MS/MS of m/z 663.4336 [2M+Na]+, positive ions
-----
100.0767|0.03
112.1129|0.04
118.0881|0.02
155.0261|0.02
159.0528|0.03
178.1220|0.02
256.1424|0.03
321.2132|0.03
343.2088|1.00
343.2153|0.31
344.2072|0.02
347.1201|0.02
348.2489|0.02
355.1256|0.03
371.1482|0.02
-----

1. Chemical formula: C17H28N4O2
2. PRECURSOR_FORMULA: C34H56N8NaO4+
3. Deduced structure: Cc1cc(O)nc(C(C)N2CCCC(CN3CCOCC3)C2)n1
4. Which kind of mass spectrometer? Bruker timsTOF Pro 2
5. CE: 60 eV
6. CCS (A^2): 255.9
